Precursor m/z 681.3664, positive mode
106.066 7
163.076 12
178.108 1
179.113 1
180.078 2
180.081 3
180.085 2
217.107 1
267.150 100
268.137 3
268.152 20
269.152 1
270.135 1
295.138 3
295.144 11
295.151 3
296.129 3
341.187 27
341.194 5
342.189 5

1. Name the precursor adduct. [2M+H]+
2. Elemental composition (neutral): C20H24N2O3
3. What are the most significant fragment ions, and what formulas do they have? 341.187 C20H25N2O3+; 295.144 C18H19N2O2+; 267.150 C17H19N2O+; 163.076 C10H11O2+; 106.066 C7H8N+
4. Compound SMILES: c1ccc(C(Nc2ccc(CC(=O)N(C)C)cc2)C(=O)OCC)cc1
5. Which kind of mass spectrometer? Bruker timsTOF Pro 2
6. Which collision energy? 40 eV
7. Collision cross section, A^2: 264.4
